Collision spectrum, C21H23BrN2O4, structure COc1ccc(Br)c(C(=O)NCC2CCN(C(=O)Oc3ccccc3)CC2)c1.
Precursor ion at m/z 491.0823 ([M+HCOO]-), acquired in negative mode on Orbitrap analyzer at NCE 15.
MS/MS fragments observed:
up to 5%: 78.9182
5 to 30%: 93.0339	445.0765
over 30%: 44.9977
